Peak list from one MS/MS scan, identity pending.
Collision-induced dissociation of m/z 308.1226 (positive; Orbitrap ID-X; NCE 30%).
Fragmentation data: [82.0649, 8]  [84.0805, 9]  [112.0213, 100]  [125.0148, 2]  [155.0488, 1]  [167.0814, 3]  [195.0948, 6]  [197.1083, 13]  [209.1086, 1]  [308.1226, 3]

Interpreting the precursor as [M+H]+ gives M = 308.1226 - 1.0073, i.e. 307.1153 Da.
Taking C15H18FN3OS from the 19 candidates at 5 ppm (-0.4 ppm error, RDBE 8).
Sub-formulas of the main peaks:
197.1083 C10H14FN2O+, loss of C5H5NS
195.0948 C10H15N2S+, loss of C5H4FNO
112.0213 C5H6NS+, loss of C10H13FN2O
84.0805 C5H10N+, loss of C10H9FN2OS
82.0649 C5H8N+, loss of C10H11FN2OS
Each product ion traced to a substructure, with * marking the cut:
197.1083 *N1CCC(COc2ccc(F)cn2)C1
195.0948 *CC1CCN(Cc2scnc2C)C1
112.0213 *Cc1scnc1C
Conclusion: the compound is Cc1ncsc1CN1CCC(COc2ccc(F)cn2)C1, formula C15H18FN3OS.
